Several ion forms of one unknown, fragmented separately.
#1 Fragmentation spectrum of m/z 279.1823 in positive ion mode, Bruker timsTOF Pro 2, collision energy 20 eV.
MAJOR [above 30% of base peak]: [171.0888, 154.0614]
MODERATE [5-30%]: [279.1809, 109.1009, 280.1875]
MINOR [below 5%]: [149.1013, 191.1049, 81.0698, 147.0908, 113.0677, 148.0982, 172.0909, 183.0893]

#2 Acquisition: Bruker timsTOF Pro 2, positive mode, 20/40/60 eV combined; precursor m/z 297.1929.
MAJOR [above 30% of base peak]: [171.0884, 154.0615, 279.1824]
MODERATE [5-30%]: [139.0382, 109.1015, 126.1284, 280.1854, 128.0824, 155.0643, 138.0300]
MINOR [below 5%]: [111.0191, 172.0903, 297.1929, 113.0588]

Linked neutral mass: 296.1856 from 279.1823 as [M+H-H2O]+; 296.1856 from 297.1929 as [M+H]+
Q: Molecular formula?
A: C14H24N4O3
Q: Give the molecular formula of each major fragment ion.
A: from the [M+H-H2O]+ precursor, 171.0888 C6H11N4O2+, 154.0614 C6H8N3O2+, 109.1009 C8H13+, 81.0698 C6H9+
Q: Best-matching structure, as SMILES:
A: C1CC(C)CCC1(O)CNC(=O)Nc1cc(OC)n(C)n1
